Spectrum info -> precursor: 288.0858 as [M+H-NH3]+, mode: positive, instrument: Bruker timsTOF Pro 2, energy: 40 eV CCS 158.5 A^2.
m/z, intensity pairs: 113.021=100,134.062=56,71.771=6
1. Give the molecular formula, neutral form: C13H18F2N2O2S
2. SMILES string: CC(N)C1CCCCN1S(=O)(=O)c1ccc(F)c(F)c1
